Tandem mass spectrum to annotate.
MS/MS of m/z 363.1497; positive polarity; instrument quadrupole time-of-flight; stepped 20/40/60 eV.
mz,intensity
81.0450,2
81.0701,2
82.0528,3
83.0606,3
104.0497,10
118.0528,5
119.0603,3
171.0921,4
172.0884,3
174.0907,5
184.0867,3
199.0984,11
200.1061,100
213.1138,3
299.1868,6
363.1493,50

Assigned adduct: [M+H]+. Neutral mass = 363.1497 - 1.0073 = 362.1424 Da.
95 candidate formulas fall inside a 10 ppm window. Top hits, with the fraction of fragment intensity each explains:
C17H20ClFN6 +0.6 ppm, 96%
C25H18N2O +1.4 ppm, 96%
C17H22N4O3S +3.2 ppm, 100%
C17H22N4O3S is favoured by the fragmentation data (+3.2 ppm; RDBE 9).
Product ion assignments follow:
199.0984 C11H11N4+, loss of C6H12O3S
172.0884 C10H10N3+, loss of C7H13NO3S
The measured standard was N-[2-(3-cyclopropyl-1H-1,2,4-triazol-5-yl)phenyl]-1-(oxan-2-yl)methanesulfonamide (C17H22N4O3S), SMILES O=S(=O)(CC1CCCCO1)Nc1ccccc1-c1nc(C2CC2)n[nH]1.
